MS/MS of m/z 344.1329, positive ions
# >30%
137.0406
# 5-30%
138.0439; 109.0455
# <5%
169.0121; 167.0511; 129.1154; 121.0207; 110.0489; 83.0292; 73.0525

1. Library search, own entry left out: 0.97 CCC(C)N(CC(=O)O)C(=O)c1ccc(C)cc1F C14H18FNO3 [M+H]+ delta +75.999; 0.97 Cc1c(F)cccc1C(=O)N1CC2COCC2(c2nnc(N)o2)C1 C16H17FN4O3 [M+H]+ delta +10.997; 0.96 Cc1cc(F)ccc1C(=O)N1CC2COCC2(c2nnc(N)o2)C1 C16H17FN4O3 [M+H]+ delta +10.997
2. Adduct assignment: [M+H]+
3. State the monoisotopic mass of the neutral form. 343.1254
4. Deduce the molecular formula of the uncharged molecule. C16H22FNO4S
5. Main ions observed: 137.0406 C8H6FO+, 109.0455 C7H6F+
6. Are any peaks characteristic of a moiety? 109.0455 = fluorobenzyl
7. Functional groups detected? amide, benzene ring, aryl fluoride
8. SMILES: CC(C(=O)NC(C)(C)C)S(=O)Cc1cc(F)cc2c1OCOC2
9. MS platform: Bruker timsTOF Pro 2
10. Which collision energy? 40 eV
11. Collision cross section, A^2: 171.4
